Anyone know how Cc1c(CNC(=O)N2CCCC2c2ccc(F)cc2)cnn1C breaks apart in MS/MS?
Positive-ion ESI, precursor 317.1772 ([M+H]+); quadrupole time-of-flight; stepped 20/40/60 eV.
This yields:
| m/z | rel. int. | ion |
|---|---|---|
| 97.076 | 66 | C5H9N2+ |
| 109.045 | 11 | C7H6F+ |
| 109.076 | 100 | C6H9N2+ |
| 149.076 | 19 | C10H10F+ |
| 152.082 | 38 | C7H10N3O+ |
| 164.087 | 2 | C10H11FN+ |
| 166.103 | 2 | C10H13FN+ |
| 192.082 | 15 | C11H11FNO+ |
| 317.177 | 41 | C17H22FN4O+ |
CCS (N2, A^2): 176.0
